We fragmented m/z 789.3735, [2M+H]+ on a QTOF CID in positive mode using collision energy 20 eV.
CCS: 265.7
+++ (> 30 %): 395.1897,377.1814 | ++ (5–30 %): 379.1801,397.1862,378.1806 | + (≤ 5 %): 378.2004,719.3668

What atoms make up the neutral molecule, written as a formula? C21H28ClFN2O2.
